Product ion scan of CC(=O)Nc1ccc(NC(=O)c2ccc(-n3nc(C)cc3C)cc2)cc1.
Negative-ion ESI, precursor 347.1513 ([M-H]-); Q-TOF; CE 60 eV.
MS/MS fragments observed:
big peaks, above 30% of base peak | 156.0692 [C10H8N2-] 133.0410 [C7H5N2O-] 105.0462 [C6H5N2-] 95.0620 [C5H7N2-]
mid-size peaks, 5-30% | 175.0515 [C9H7N2O2-] 171.0921 [C11H11N2-] 155.0605 [C10H7N2-] 91.0425 [C6H5N-]
small peaks, below 5% | 176.0557 159.0223 159.0181 [C8H3N2O2-] 156.0750 132.0439 [C8H6NO-]
Ion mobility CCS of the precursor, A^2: 199.8
